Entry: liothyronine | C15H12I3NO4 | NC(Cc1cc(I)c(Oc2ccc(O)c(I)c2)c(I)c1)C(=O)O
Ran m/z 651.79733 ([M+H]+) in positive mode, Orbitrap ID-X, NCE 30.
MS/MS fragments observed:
m/z:225.07808 | h:999; m/z:254.05643 | h:582; m/z:478.88885 | h:310 | id:C14H11I2NO2+
